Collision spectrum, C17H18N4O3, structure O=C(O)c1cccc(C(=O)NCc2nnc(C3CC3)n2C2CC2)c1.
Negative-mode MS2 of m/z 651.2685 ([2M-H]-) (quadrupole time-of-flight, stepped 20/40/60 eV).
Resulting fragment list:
Strong [above 30% of base peak]: m/z 241.1093 [C13H13N4O-], 325.1313 [C17H17N4O3-]
Medium [5-30%]: m/z 160.0766, 281.1405 [C16H17N4O-]
Weak [below 5%]: m/z 120.0450 [C7H6NO-]
CCS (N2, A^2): 248.5
